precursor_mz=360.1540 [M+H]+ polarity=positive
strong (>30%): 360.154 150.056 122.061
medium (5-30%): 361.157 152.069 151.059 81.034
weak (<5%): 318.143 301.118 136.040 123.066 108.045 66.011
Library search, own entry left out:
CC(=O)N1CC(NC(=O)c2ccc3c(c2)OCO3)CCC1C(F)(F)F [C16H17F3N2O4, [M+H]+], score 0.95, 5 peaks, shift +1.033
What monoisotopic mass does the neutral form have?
359.1457
Which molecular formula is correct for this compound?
C16H20F3N3O3
Parent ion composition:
C16H21F3N3O3+
What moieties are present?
amide, methoxy, pyridine, piperidine, trifluoromethyl
Proposed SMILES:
N(C(C)=O)C1CCC(C(F)(F)F)N(C(=O)c2cc(C)nc(OC)c2)C1
Which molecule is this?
N-[1-(2-methoxy-6-methylpyridine-4-carbonyl)-6-(trifluoromethyl)piperidin-3-yl]acetamide
Instrument:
Bruker timsTOF Pro 2
Collision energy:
stepped 20/40/60 eV
Collision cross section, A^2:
178.8
